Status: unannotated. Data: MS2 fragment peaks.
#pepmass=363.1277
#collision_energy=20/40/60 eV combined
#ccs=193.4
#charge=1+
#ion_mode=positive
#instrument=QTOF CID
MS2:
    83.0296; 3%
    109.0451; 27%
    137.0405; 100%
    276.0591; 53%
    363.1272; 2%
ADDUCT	[M+H]+
FORMULA	C19H20ClFN2O2
SMILES	Cc1cc(C(=O)Nc2ccc(CN3CCOCC3)c(Cl)c2)ccc1F
